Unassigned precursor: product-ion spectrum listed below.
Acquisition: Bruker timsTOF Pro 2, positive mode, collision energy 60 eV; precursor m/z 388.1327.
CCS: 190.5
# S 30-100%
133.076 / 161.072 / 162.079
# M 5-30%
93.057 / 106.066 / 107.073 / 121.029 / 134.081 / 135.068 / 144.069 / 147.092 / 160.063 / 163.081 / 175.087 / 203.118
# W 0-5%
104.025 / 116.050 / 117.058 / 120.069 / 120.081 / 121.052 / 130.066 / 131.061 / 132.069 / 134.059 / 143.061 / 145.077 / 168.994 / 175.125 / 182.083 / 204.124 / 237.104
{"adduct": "[M+H]+", "fragments": "203.118 C12H15N2O+; 175.087 C10H11N2O+; 161.072 C9H9N2O+; 147.092 C9H11N2+; 133.076 C8H9N2+; 107.073 C7H9N+; 106.066 C7H8N+; 93.057 C6H7N+", "formula": "C19H21N3O4S", "rdbe": "11", "smiles": "C(C)CN1C(=O)CCc2cc(NS(=O)(=O)c3ccc(C(N)=O)cc3)ccc21"}
